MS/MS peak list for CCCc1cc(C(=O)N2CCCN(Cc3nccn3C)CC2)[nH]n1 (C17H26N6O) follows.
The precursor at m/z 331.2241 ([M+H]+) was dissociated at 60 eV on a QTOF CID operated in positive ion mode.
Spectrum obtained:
- ABUNDANT: 137.0715 [C7H9N2O+] 206.1291 [C11H16N3O+] 95.0607 [C5H7N2+]
- LOW ABUNDANCE: 108.0322 194.1300 [C10H16N3O+] 177.0899 136.0878 [C7H10N3+]
Ion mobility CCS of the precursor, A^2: 182.6
